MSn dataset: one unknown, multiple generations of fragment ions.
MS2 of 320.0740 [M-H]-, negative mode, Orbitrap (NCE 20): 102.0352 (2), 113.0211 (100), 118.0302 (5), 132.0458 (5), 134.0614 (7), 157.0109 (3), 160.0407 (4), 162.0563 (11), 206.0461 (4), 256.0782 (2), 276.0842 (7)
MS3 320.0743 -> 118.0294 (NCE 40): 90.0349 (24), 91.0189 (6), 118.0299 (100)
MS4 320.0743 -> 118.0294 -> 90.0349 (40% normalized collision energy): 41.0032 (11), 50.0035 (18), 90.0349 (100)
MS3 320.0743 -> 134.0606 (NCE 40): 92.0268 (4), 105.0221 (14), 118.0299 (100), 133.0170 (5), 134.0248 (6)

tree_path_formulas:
C16H12F2NO4- -(C9H8F2O3)-> C7H4NO- -(CO)-> C6H4N-
C16H12F2NO4- -(C8H4F2O3)-> C8H8NO-
1. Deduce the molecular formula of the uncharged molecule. C16H13F2NO4
2. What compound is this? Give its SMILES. COc1cc(CNC(=O)c2cc(F)ccc2F)ccc1C(=O)O
